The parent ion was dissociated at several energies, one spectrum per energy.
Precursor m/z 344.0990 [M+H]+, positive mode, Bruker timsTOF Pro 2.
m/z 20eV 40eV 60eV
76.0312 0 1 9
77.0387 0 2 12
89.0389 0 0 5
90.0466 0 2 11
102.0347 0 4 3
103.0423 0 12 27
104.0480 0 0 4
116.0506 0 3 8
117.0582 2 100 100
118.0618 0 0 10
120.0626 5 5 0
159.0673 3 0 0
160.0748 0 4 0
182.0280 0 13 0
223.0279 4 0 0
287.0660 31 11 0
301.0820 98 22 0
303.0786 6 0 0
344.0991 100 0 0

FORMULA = C13H15F2N5O2S
NAME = N-cyclopropyl-N-(2,2-difluoroethyl)-3-(1-methyl-1H-1,2,3,4-tetrazol-5-yl)benzene-1-sulfonamide
SMILES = Cn1nnnc1-c1cccc(S(=O)(=O)N(CC(F)F)C2CC2)c1
